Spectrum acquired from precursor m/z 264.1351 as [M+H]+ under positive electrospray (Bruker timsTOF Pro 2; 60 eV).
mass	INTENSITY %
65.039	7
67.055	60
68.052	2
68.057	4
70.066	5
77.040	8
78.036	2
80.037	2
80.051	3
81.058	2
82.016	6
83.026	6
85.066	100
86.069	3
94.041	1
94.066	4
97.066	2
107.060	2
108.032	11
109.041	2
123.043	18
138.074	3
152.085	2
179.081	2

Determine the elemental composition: C13H17N3O3
Identify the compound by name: 5-(oxan-2-yl)-3-(2-propyl-1,3-oxazol-4-yl)-1,2,4-oxadiazole
Translate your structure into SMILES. c1(-c2coc(CCC)n2)noc(C2CCCCO2)n1
